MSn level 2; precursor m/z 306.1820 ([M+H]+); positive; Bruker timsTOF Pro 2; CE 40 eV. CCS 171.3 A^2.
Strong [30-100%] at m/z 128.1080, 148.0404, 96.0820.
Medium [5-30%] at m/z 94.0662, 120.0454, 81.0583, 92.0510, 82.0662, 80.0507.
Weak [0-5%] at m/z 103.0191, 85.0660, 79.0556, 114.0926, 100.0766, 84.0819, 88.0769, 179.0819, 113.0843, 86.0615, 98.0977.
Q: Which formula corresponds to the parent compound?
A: C16H23N3O3
Q: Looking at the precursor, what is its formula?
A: C16H24N3O3+
Q: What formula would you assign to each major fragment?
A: 148.0404 C8H6NO2+, 128.1080 C7H14NO+, 96.0820 C6H10N+
Q: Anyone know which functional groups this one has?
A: amide; methoxy; tertiary amine; benzene ring; pyrrolidine
Q: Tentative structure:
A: COC1CC(CN(C)C(=O)c2cccc(C(N)=O)c2)N(C)C1
